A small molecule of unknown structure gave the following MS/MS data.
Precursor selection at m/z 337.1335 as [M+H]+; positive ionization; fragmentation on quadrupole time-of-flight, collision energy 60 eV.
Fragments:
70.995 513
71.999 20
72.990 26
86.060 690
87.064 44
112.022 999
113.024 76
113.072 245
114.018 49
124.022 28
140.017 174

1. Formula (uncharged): C15H20N4O3S
2. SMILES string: Cc1nc(CC(=O)N2CCOCC2c2nnc(C(C)C)o2)cs1
